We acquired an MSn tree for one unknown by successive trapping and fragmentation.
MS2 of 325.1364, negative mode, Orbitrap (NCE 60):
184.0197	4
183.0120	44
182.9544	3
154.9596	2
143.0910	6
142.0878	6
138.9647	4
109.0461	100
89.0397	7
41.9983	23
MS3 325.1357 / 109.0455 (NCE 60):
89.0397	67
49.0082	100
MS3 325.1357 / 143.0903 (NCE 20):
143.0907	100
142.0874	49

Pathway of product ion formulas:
C19H18FN2O2-, minus C12H12N2O2 gives C7H6F-
1. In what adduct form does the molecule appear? [M-H]-
2. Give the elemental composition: C19H19FN2O2
3. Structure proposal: c1(CC(=O)NC2CCC(=O)NC2c2ccccc2)cccc(F)c1
